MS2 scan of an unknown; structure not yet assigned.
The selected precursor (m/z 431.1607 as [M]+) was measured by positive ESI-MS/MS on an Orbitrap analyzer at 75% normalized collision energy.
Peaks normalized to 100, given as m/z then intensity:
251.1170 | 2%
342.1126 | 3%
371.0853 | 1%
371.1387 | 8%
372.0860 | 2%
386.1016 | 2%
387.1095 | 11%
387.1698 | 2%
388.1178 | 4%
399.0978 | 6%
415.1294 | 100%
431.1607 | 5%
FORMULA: C25H23N2O5+
CLASS: Benzopyrans / 1-benzopyrans
NAME: 5-carboxy methylrhodamine
SMILES: CN(C)c1ccc2c(-c3ccc(C(=O)O)cc3C(=O)O)c3ccc(=[N+](C)C)cc-3oc2c1
